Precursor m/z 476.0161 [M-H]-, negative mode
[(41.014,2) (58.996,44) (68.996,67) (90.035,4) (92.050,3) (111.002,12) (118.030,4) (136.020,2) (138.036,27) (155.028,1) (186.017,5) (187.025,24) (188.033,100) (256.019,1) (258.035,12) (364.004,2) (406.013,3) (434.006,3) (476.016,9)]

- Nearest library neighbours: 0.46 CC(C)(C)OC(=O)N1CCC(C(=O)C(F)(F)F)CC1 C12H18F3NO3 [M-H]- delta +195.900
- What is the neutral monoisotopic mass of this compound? 477.0252
- Which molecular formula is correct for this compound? C15H13F6N3O4S2
- Which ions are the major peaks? 434.006 C13H10F6N3O3S2-, 188.033 C8H5F3NO-, 186.017 C8H3F3NO-, 111.002 C4H3N2S-, 90.035 C6H4N-, 68.996 CF3-
- Chemical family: Benzenoids > Benzene and substituted derivatives > Sulfanilides
- Give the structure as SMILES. CC(=O)Nc1nc(C)c(S(=O)(=O)Nc2ccc(C(O)(C(F)(F)F)C(F)(F)F)cc2)s1
- Which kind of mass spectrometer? Orbitrap ID-X, MSn scans merged into one pseudo-MS2
- Which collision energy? merged NCE 20/30/40/60
